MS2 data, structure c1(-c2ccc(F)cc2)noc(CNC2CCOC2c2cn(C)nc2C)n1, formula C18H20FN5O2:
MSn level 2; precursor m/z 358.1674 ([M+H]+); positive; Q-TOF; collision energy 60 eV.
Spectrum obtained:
68.0495 ... 7.8 C4H6N+ | 80.0492 ... 6.7 C5H6N+ | 94.0651 ... 15.8 C6H8N+ | 97.0761 ... 9.6 C5H9N2+ | 106.0653 ... 6.2 C7H8N+ | 108.0739 ... 7.9 | 109.0762 ... 100.0 C6H9N2+ | 119.0611 ... 6.6 | 120.0742 ... 6.0 | 121.0767 ... 7.5 | 123.0919 ... 16.1 | 132.0685 ... 6.3 | 133.0756 ... 9.2 C8H9N2+ | 135.0909 ... 7.9 C8H11N2+ | 147.0909 ... 10.5 C9H11N2+ | 148.0884 ... 12.2
Collision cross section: 176.6
